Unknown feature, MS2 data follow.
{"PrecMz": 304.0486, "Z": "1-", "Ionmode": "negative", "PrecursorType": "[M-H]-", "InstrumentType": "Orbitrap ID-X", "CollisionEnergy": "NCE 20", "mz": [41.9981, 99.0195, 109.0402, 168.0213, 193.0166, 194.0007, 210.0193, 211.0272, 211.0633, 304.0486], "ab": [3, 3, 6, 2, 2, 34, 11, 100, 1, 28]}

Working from [M-H]-: M = 304.0486 + 1.0073 = 305.0559 Da.
Taking C14H12ClN3O3 from the 29 candidates at 5 ppm (-2.8 ppm error, RDBE 10).
Sub-formulas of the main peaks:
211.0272 C9H8ClN2O2-, loss of C5H3NO
194.0007 C9H5ClNO2-, loss of C5H6N2O
109.0402 C5H5N2O-, loss of C9H6ClNO2
99.0195 C3H3N2O2-, loss of C11H8ClNO
Substructure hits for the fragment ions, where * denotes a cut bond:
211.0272 *NC(=O)CNC(=O)c1ccc(Cl)cc1
194.0007 *C(=O)CNC(=O)c1ccc(Cl)cc1
109.0402 *NN=Cc1ccoc1
99.0195 *NC(=O)CNC(*)=O
So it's O=C(CNC(=O)c1ccc(Cl)cc1)NN=Cc1ccoc1, which fits C14H12ClN3O3.
